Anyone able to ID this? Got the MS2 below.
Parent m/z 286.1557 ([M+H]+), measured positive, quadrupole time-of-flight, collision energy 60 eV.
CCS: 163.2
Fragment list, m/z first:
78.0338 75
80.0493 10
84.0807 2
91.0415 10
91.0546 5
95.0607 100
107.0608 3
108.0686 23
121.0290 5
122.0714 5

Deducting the [M+H]+ adduct from the precursor gives 286.1557 - 1.0073 = 285.1484 Da.
Taking C16H19N3O2 from the 20 candidates at 10 ppm (+2.4 ppm error, RDBE 9).
Consistent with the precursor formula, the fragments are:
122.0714 C6H8N3+, loss of C10H12O2
121.0290 C7H5O2+, loss of C9H15N3
108.0686 C6H8N2+, loss of C10H12NO2
95.0607 C5H7N2+, loss of C11H13NO2
91.0546 C7H7+, loss of C9H13N3O2
91.0415 C6H5N+, loss of C10H15N2O2
80.0493 C5H6N+, loss of C11H14N2O2
78.0338 C5H4N+, loss of C11H16N2O2
Each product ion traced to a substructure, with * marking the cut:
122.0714 *N(*)Cc1ccnc(N)c1
121.0290 *COc1ccccc1O*
108.0686 *Cc1ccnc(N)c1
95.0607 *c1ccnc(N)c1
Compound: c1c(CN(C)CC2COc3ccccc3O2)ccnc1N; Formula: C16H19N3O2
